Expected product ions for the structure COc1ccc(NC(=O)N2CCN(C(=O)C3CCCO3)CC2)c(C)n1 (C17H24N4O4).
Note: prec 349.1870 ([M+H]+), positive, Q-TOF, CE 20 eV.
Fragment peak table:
[
87.0921 ... 3
113.0717 ... 6
165.0665 ... 52
167.1184 ... 2
183.1136 ... 2
185.1293 ... 27
211.1083 ... 19
349.1874 ... 100
]
CCS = 177.9
